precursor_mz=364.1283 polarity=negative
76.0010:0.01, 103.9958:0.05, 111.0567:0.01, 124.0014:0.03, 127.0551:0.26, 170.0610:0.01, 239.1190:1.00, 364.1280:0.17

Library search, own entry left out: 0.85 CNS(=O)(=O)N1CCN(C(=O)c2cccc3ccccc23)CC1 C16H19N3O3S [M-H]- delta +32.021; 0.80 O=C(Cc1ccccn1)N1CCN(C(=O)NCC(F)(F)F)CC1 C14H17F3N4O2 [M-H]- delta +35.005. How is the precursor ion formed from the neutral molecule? [M-H]-. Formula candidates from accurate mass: C18H18F3N3O2 (+1.3 ppm), C16H29ClNO2PS (+2.9 ppm), C17H20FN3O5 (-8.6 ppm); 89 CHNOPSFCl formulas within 10 ppm. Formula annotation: C18H18F3N3O2. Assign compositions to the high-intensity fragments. 239.1190 C15H15N2O-, 127.0551 C10H7-, 103.9958 C3F2NO-. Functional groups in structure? amide, urea, benzene ring, piperazine, trifluoromethyl. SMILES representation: N(CC(F)(F)F)C(=O)N1CCN(C(=O)c2cccc3ccccc23)CC1. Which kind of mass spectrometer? Bruker timsTOF Pro 2. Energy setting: stepped 20/40/60 eV. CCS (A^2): 188.2.
